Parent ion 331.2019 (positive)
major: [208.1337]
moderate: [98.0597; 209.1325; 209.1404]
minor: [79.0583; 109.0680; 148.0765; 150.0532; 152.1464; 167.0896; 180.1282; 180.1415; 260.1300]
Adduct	[M+H]+
Neutral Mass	330.1943
Formula	C19H26N2O3
Groups	amide; phenol; benzene ring; pyrrolidine
Smiles	c1c(C)ccc(O)c1NC(=O)C1CCCCC1C(=O)N1CCCC1
Instrument	Bruker timsTOF Pro 2
Collision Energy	stepped 20/40/60 eV
Ccs	183.4
